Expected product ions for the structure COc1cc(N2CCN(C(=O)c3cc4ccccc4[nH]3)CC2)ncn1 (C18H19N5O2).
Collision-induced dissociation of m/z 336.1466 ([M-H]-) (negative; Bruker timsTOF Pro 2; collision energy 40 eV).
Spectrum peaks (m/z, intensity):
{"peakList": {"116.051": [100, "C8H6N-"], "109.028": 17, "124.051": [11, "C5H6N3O-"], "185.074": [7, "C11H9N2O-"], "141.046": [4, "C9H5N2-"], "135.044": 4, "164.084": [3, "C8H10N3O-"], "109.040": [2, "C5H5N2O-"], "224.080": 2}}
CCS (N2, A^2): 188.4
